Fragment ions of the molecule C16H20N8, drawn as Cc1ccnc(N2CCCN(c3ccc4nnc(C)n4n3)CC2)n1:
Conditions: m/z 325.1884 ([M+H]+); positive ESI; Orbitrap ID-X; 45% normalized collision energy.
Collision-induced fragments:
122.0710:388 135.0663:146 136.0866:268 138.1024:95 148.0866:172 150.1022:961 162.0771:377 176.0929:65 176.1180:277 188.0928:977 190.1084:469 325.1878:999
